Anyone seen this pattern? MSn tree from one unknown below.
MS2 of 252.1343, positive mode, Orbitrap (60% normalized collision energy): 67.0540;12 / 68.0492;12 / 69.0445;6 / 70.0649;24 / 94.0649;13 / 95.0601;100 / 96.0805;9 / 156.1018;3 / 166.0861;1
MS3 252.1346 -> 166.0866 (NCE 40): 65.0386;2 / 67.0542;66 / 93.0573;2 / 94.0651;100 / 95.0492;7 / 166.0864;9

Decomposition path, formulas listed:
C12H18N3O3+ -(C3H6N2O)-> C9H12NO2+
1. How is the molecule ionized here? [M+H]+
2. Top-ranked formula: C12H17N3O3
3. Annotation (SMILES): CC(C(=O)N1CCCC1CC(=O)O)n1cccn1
